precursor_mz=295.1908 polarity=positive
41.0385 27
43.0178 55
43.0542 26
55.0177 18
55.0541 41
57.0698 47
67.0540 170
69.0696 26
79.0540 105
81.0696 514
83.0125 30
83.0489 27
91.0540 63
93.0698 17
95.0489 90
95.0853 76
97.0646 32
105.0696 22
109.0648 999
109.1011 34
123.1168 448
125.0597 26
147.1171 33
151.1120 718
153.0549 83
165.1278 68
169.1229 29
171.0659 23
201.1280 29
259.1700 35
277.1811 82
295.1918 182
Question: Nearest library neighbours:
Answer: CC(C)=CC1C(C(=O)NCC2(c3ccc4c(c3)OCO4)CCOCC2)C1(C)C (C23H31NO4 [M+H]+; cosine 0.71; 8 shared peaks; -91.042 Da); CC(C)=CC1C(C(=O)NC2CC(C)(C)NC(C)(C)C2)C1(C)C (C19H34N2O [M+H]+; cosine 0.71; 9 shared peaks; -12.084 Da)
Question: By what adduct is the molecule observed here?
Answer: [M+H]+
Question: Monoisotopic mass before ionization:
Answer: 294.1831
Question: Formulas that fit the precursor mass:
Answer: C17H26O4 (+1.4 ppm), C8H20F2N10 (-1.8 ppm), C14H27FO5 (-2.5 ppm), C18H22N4 (-3.1 ppm); 8 CHNOPSFCl formulas within 5 ppm
Question: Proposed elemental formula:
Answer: C17H26O4
Question: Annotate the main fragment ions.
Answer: 151.1120 C10H15O+; 123.1168 C9H15+; 109.0648 C7H9O+; 81.0696 C6H9+; 67.0540 C5H7+
Question: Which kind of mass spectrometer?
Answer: Orbitrap ID-X
Question: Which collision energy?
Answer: merged NCE 15/20/60
